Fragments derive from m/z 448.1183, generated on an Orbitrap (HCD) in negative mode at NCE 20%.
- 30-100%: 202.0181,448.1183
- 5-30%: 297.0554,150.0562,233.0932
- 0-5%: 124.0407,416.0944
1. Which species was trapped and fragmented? [M-H]-
2. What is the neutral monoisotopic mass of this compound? 449.1257
3. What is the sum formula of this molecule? C20H23N3O7S
4. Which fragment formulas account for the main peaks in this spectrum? 233.0932 C12H13N2O3-, 202.0181 C7H8NO4S-, 150.0562 C8H8NO2-, 124.0407 C6H6NO2-
5. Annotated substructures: ester; amide; methoxy; sulfonamide; benzene ring; pyrrolidine
6. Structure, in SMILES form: COC(=O)c1cc(S(=O)(=O)N2CCCC2C(=O)Nc2ccc3c(c2)OCCO3)cn1C
